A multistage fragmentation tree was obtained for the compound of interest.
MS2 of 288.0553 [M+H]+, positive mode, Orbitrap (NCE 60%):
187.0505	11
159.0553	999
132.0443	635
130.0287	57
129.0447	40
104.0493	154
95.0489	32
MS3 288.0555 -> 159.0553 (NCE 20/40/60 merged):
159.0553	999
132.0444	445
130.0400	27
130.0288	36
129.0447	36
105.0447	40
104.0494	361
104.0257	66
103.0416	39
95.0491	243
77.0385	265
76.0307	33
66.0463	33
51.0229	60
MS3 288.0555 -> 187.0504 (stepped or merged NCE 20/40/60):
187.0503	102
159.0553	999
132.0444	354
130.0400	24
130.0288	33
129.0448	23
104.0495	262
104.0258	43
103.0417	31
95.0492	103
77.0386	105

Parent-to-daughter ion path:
C12H10N5O2S+ -(C3H3N3OS)-> C9H7N2O+
C12H10N5O2S+ -(C2H3N3S)-> C10H7N2O2+
FORMULA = C12H9N5O2S
SMILES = O=C(Cn1ncc2ccccc2c1=O)Nc1nncs1
